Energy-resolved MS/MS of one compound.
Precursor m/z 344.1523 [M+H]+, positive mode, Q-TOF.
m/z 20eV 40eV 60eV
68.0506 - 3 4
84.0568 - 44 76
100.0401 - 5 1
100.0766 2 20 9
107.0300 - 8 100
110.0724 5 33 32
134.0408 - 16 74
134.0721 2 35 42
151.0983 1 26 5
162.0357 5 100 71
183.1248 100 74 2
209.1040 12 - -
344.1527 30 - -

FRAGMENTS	209.1040 C9H13N4O2+, 162.0357 C9H5FNO+, 151.0983 C7H11N4+, 134.0408 C8H5FN+, 100.0766 C5H10NO+, 84.0568 C3H6N3+
FORMULA	C17H18FN5O2
SMILES	COC1CC(c2nc(C)n[nH]2)N(C(=O)c2cc3cc(F)ccc3[nH]2)C1
